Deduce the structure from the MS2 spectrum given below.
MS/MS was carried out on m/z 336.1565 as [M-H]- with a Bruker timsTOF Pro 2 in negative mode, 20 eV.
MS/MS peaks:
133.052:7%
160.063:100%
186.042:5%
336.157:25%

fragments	186.042 C8H4N5O-; 160.063 C7H6N5-
formula	C17H19N7O
groups	aniline nitrogen, urea, benzene ring, pyrazole, pyrimidine
smiles	CN(C)c1cccc(CNC(=O)Nc2cnn(-c3ncccn3)c2)c1
name	1-{[3-(dimethylamino)phenyl]methyl}-3-[1-(pyrimidin-2-yl)-1H-pyrazol-4-yl]urea
